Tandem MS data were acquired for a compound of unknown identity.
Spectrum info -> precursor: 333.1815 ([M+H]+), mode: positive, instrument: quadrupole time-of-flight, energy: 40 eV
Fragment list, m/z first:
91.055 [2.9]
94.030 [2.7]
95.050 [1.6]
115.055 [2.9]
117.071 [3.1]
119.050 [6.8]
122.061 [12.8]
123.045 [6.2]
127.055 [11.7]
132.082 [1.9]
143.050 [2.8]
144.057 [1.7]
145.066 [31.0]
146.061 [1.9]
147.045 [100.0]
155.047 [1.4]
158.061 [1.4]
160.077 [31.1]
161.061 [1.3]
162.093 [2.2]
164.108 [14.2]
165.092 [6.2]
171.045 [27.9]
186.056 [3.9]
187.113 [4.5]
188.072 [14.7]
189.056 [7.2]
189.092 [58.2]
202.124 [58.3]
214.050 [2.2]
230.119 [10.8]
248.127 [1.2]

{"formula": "C18H24N2O4", "name": "propan-2-yl 6-methyl-2-oxo-4-(4-propoxyphenyl)-1,2,3,4-tetrahydropyrimidine-5-carboxylate", "smiles": "CCCOc1ccc(C2NC(=O)NC(C)=C2C(=O)OC(C)C)cc1"}
